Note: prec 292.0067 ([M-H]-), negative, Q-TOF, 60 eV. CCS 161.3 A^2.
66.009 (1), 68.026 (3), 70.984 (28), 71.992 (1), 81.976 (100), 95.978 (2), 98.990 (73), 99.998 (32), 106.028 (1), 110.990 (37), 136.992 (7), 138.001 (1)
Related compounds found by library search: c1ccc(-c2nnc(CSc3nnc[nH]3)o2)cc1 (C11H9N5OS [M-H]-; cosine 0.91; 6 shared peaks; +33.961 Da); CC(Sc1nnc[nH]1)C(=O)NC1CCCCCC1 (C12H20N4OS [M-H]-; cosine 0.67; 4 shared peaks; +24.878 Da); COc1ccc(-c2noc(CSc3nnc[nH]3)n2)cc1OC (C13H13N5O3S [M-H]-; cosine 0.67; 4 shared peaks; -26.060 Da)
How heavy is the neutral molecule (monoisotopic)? 293.0138
What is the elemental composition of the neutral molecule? C11H8ClN5OS
Q: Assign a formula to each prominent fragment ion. 99.998 C2H2N3S-
What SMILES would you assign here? Clc1ccc(-c2nnc(CSc3nnc[nH]3)o2)cc1
